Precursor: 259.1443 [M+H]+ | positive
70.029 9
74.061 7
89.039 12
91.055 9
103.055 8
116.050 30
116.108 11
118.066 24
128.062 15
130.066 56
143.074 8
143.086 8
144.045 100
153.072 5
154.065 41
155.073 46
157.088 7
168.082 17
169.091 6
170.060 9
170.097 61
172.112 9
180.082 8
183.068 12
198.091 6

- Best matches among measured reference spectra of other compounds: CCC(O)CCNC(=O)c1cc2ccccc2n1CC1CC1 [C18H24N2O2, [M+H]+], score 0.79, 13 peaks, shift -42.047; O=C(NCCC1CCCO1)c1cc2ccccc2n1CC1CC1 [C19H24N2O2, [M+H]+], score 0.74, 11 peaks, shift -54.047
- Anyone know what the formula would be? C15H18N2O2
- Write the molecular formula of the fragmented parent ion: C15H19N2O2+
- Note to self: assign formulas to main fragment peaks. 170.097 C12H12N+; 168.082 C12H10N+; 155.073 C11H9N+; 154.065 C11H8N+; 144.045 C9H6NO+; 130.066 C9H8N+; 118.066 C8H8N+; 116.050 C8H6N+
- What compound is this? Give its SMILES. O=C(NCCO)c1cc2ccccc2n1CC1CC1
- What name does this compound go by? 1-(cyclopropylmethyl)-N-(2-hydroxyethyl)-1H-indole-2-carboxamide
- Which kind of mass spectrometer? Bruker timsTOF Pro 2
- Collision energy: 40 eV
- CCS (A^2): 159.9
